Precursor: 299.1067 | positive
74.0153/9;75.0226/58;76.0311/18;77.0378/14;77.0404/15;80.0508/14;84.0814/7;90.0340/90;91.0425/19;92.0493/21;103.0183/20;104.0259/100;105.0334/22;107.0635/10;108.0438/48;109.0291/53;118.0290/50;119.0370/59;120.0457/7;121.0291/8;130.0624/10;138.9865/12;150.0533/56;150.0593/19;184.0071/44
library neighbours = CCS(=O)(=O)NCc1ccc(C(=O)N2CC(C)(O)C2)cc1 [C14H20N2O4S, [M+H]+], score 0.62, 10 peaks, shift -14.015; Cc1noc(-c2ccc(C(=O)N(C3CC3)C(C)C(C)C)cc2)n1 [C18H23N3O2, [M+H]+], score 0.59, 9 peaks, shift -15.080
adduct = [M+H]+
neutral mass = 298.0987
formula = C13H18N2O4S
fragments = 150.0533 C8H8NO2+; 119.0370 C7H5NO+; 104.0259 C7H4O+; 90.0340 C6H4N+; 75.0226 C6H3+
rdbe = 6
groups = amide, sulfonamide, benzene ring
smiles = CONC(=O)c1cccc(S(=O)(=O)NC2CCCC2)c1
instrument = Bruker timsTOF Pro 2
collision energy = 40 eV
ccs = 176.0
